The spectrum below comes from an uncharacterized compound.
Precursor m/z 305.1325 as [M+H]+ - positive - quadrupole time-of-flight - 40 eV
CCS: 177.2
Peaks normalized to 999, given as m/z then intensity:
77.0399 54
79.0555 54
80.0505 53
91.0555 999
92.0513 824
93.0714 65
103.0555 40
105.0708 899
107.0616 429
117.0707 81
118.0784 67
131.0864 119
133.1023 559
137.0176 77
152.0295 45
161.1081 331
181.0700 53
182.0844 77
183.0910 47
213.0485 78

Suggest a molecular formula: C16H20N2O2S
Structure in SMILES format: c1cc(C(C)CC)ccc1S(=O)(=O)NCc1ccccn1
Assigned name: 4-(butan-2-yl)-N-[(pyridin-2-yl)methyl]benzene-1-sulfonamide
